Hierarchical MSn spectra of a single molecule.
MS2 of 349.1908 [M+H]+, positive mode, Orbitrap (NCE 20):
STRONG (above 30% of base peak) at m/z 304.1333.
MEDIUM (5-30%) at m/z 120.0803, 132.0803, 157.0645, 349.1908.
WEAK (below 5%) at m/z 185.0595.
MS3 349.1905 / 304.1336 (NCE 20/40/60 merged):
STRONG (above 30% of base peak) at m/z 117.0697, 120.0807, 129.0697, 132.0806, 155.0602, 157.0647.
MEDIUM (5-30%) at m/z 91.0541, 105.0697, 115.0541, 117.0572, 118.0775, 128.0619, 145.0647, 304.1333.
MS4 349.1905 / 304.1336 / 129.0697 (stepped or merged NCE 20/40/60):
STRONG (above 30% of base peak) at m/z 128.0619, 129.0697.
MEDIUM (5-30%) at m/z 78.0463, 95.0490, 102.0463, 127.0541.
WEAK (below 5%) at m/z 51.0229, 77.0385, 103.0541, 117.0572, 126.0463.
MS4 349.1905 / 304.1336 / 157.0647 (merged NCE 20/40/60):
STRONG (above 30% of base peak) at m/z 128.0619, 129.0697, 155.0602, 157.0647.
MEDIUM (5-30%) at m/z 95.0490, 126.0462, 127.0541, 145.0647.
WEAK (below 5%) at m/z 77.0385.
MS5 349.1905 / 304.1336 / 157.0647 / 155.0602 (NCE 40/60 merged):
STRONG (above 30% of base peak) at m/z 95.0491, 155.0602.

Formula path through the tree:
C22H25N2O2+, minus C2H7N gives C20H18NO2+, minus C10H9NO2 gives C10H9+
C22H25N2O2+, minus C2H7N gives C20H18NO2+, minus C9H9NO gives C11H9O+
Question: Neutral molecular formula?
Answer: C22H24N2O2
Question: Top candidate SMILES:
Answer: c12ccccc1cc(OCC(=O)NCC(c1ccccc1)N(C)C)cc2
